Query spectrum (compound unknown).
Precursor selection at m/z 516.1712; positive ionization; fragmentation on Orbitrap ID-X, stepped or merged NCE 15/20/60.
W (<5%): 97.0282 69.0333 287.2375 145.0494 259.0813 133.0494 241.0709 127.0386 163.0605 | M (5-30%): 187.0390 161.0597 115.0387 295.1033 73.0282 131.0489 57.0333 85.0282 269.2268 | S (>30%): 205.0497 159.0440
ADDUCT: [M+NH4]+
FORMULA: C22H26O13
SMILES: O=C(O)c1cc(OC2OC(COC3OCC(O)C(O)C3O)C(O)C(O)C2O)c2ccccc2c1O
